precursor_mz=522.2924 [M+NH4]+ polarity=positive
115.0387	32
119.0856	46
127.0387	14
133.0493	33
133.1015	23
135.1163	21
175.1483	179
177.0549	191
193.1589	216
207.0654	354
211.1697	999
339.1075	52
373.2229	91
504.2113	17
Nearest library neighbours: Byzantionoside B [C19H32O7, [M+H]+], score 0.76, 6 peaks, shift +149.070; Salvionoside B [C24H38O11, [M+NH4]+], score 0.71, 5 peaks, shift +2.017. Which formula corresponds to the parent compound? C24H40O11. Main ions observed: 211.1697 C13H23O2+; 193.1589 C13H21O+; 175.1483 C13H19+. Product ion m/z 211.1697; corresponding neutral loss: C11H21NO9. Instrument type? Orbitrap ID-X. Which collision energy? 20% (normalized).
